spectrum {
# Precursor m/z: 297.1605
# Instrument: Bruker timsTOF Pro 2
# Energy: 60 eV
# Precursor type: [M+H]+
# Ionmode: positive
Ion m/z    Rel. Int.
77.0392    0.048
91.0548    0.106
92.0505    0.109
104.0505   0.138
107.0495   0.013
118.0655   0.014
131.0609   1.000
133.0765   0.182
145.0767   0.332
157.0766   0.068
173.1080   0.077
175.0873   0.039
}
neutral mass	296.1525
precursor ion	C18H21N2O2+
formula	C18H20N2O2
groups	alcohol; benzene ring; imidazole
smiles	Cc1ccccc1OCC(O)Cn1c(C)nc2ccccc21
